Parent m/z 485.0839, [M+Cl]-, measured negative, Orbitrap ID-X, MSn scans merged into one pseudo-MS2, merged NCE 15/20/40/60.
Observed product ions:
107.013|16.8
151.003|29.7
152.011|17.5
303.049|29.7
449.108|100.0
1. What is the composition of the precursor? C21H22ClO11-
2. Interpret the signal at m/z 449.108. C21H21O11-
3. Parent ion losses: ClH (hydrogen chloride) to 449.108
4. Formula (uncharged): C21H22O11
5. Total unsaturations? 11
6. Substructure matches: ketone, phenol, alcohol, glycoside, benzene ring
7. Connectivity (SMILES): CC1OC(OC2C(=O)c3c(O)cc(O)cc3OC2c2ccc(O)c(O)c2)C(O)C(O)C1O
8. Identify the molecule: Astilbin
